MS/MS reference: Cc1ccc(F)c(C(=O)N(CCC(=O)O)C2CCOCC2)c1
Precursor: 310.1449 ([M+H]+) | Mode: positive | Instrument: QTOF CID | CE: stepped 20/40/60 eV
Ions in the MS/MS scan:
(83.0289 73)
(109.0450 276)
(114.0914 31)
(137.0400 999)
(166.0667 63)
(208.0774 231)
(226.0883 112)
(292.1346 42)
CCS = 167.7
